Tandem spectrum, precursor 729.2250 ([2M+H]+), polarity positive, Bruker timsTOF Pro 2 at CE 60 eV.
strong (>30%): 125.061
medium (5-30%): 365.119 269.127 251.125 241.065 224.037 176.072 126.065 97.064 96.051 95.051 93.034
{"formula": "C17H20N2O5S", "precursor_ion": "C34H41N4O10S2+", "fragments": "224.037 C10H10NO3S+; 125.061 C7H9O2+; 97.064 C6H9O+", "rdbe": "9", "smiles": "COCC(NS(=O)(=O)c1ccc2c(c1)CCCC(=O)N2)c1ccco1"}
